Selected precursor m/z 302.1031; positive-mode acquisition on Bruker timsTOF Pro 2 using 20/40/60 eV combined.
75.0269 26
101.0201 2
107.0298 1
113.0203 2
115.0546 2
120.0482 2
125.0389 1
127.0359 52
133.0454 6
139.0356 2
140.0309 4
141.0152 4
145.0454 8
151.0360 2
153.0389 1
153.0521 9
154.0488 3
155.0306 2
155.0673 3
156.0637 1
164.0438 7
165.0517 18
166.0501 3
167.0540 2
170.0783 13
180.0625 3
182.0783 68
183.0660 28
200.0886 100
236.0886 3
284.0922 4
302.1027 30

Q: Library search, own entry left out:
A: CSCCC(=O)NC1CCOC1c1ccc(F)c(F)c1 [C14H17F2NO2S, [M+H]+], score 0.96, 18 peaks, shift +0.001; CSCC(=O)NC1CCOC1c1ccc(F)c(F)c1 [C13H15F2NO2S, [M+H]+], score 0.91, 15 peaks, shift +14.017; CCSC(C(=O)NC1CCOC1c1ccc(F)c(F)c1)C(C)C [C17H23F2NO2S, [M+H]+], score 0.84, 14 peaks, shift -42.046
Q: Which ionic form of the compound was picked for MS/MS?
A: [M+H]+
Q: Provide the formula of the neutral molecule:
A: C14H17F2NO2S
Q: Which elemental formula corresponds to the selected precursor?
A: C14H18F2NO2S+
Q: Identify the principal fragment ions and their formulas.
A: 200.0886 C10H12F2NO+, 182.0783 C10H10F2N+, 127.0359 C7H5F2+
Q: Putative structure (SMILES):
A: S(C)C(C)C(=O)NC1CCOC1c1ccc(F)c(F)c1
